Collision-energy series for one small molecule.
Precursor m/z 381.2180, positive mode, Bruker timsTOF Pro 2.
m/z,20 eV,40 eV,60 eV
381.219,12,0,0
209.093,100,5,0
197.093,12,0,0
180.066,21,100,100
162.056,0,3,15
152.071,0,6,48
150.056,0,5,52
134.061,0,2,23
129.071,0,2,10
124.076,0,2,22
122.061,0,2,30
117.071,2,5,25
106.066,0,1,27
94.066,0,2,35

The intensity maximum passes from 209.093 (C10H13N2O3+) at low energy to 180.066 (C9H10NO3+) at high energy.
Anyone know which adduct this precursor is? [M+H]+
Product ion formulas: 209.093 C10H13N2O3+, 197.093 C9H13N2O3+, 180.066 C9H10NO3+, 162.056 C9H8NO2+, 152.071 C8H10NO2+, 150.056 C8H8NO2+, 134.061 C8H8NO+, 129.071 C10H9+
Elemental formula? C23H28N2O3
What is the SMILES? O=C(c1coc(C2CCOCC2)n1)N1CC2(CCCCC2)C1c1ccccc1
